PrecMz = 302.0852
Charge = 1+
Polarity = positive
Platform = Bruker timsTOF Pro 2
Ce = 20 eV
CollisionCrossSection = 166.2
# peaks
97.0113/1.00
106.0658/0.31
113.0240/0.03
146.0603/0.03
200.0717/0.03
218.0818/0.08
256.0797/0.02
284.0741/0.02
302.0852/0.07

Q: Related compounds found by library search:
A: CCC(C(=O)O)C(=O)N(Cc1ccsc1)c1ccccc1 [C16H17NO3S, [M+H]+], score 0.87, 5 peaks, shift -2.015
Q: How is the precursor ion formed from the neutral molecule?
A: [M+H]+
Q: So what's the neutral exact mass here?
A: 301.0773
Q: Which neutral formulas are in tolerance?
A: C16H15NO3S (+2.2 ppm), C14H17F2NS2 (+2.9 ppm), C14H12FN5S (-6.0 ppm), C8H20ClN5OS2 (-6.2 ppm); 44 CHNOPSFCl formulas within 10 ppm
Q: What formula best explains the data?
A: C16H15NO3S
Q: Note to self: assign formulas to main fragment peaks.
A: 218.0818 C12H12NO3+, 106.0658 C7H8N+, 97.0113 C5H5S+
Q: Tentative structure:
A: O=C(O)C1CC1C(=O)N(Cc1ccsc1)c1ccccc1
